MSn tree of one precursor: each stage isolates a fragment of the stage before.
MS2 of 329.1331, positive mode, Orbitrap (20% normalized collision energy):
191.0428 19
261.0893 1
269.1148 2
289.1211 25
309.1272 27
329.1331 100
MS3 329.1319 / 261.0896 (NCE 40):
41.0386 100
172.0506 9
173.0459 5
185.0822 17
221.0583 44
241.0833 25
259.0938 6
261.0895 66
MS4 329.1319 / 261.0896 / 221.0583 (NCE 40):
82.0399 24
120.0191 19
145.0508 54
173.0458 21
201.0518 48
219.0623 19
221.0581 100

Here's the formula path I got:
C13H16F3N6O+, minus C2H6F2 gives C11H10FN6O+
{"adduct": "[M+H]+", "formula": "C13H15F3N6O", "smiles": "CCn1cc(C(=O)Nc2nnc(C)n2C2CC2)c(C(F)(F)F)n1"}
